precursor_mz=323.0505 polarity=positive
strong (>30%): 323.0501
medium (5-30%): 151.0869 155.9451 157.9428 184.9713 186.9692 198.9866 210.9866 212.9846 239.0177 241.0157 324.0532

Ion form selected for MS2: [M+H]+
Exact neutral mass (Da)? 322.0429
Formula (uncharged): C13H15BrN4O
Elemental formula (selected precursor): C13H16BrN4O+
Q: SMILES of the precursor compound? Cc1noc(C2CCCN(c3cc(Br)ccn3)C2)n1
Common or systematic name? 4-bromo-2-[3-(3-methyl-1,2,4-oxadiazol-5-yl)piperidin-1-yl]pyridine
Instrument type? Bruker timsTOF Pro 2
Energy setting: stepped 20/40/60 eV
Collision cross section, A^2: 160.9
